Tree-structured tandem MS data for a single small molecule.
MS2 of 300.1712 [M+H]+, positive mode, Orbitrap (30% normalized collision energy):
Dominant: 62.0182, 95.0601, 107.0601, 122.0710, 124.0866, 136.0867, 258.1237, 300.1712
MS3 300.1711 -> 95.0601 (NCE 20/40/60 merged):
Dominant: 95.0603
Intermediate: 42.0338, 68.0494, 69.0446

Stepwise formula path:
C17H22N3O2+ -(C12H15NO2)-> C5H7N2+
Chemical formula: C17H21N3O2. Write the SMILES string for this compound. N1(C(=O)COc2ccccc2C(C)C)CCc2[nH]ncc2C1.
